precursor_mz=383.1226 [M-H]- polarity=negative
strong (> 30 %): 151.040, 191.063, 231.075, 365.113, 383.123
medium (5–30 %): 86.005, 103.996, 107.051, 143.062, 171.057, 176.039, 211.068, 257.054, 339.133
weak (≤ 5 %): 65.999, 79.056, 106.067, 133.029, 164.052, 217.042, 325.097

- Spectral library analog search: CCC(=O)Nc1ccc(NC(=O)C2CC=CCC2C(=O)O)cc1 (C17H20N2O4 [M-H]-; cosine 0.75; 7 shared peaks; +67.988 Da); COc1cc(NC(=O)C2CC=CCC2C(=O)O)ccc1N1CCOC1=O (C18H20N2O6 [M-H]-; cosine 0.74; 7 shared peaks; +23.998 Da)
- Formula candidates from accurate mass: C18H19F3N2O4 (+0.5 ppm), C24H20N2OS (+0.6 ppm), C10H23F3N4O6S (+2.2 ppm), C19H15F3N6 (-3.0 ppm), C11H16F4N8O3 (+4.5 ppm); 132 CHNOPSFCl formulas within 10 ppm
- Best-fit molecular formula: C18H19F3N2O4
- What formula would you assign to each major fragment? 365.113 C18H16F3N2O3-, 339.133 C17H18F3N2O2-, 231.075 C10H10F3N2O-, 191.063 C10H8FN2O-, 151.040 C8H7O3-
- Give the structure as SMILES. Cc1ccc(C(=O)NCC(F)(F)F)cc1NC(=O)C1CC=CCC1C(=O)O
- MS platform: Bruker timsTOF Pro 2
- CE: 20/40/60 eV combined
- Collision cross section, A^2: 186.8
